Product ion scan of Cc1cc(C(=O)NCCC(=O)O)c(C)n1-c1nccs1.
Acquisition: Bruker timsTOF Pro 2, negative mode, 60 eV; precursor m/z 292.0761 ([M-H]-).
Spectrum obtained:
104.037 14 | 117.045 13 (C7H5N2-) | 119.060 100 (C7H7N2-) | 176.034 18 (C9H6NO3-) | 177.050 14 (C9H9N2S-)
CCS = 185.4
